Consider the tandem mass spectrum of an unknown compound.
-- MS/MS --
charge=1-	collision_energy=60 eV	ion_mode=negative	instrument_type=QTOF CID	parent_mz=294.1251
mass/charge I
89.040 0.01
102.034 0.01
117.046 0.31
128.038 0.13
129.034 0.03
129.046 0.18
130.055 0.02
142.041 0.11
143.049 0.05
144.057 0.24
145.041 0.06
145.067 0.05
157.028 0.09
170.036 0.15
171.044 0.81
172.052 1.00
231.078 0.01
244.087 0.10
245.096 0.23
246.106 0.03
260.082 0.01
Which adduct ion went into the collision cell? [M-H]-
Monoisotopic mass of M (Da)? 295.1321
Any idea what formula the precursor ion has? C17H16N3O2-
Neutral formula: C17H17N3O2
What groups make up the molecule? amide, methoxy, benzene ring, pyrazole
Identified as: 3-(methoxymethyl)-N-(4-methyl-1H-indazol-7-yl)benzamide
Predicted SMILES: COCc1cccc(C(=O)Nc2ccc(C)c3cn[nH]c23)c1
